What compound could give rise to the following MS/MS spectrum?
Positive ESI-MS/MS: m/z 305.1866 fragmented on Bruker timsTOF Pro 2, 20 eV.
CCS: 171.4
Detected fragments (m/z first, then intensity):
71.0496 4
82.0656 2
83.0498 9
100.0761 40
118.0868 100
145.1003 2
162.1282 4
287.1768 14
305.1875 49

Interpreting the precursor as [M+H]+ gives M = 305.1866 - 1.0073, i.e. 304.1793 Da.
The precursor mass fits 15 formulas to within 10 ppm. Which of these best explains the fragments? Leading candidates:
C14H25FN2O4 -1.7 ppm, 89%
C17H24N2O3 +2.1 ppm, 99%
C11H25N6O2P +5.5 ppm, 91%
C10H21FN8O2 +7.1 ppm, 91%
The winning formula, C17H24N2O3, shows a +2.1 ppm deviation and RDBE 7.
Observed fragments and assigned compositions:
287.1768 C17H23N2O2+, loss of water (H2O)
118.0868 C5H12NO2+, loss of C12H13NO
100.0761 C5H10NO+, loss of C12H15NO2
83.0498 C5H7O+, loss of C12H18N2O2
71.0496 C4H7O+, loss of C13H18N2O2
We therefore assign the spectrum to CC1(CNC(=O)NCC2(O)CCOC2)Cc2ccccc2C1, a compound of formula C17H24N2O3.
